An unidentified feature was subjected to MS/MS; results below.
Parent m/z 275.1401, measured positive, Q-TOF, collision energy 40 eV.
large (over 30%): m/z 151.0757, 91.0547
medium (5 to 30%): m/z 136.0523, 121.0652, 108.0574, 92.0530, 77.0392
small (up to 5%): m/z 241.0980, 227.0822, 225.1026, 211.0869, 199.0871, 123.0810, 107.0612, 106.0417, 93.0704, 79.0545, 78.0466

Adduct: [M+H]+
Neutral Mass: 274.1317
Formula: C15H18N2O3
Name: (2-{[(3,5-dimethoxyphenyl)methyl]amino}pyridin-3-yl)methanol
Smiles: C(O)c1cccnc1NCc1cc(OC)cc(OC)c1
